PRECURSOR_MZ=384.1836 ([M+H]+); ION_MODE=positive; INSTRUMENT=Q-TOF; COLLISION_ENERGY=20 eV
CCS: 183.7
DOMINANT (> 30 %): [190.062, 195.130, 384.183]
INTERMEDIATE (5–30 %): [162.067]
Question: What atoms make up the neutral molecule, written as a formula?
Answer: C20H22FN5O2
Question: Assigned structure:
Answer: Cc1[nH]c2ccnn2c(=O)c1CC(=O)N1CCN(c2ccccc2F)CC1C
Question: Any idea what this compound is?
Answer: 6-{2-[4-(2-fluorophenyl)-2-methylpiperazin-1-yl]-2-oxoethyl}-5-methyl-4H,7H-pyrazolo[1,5-a]pyrimidin-7-one
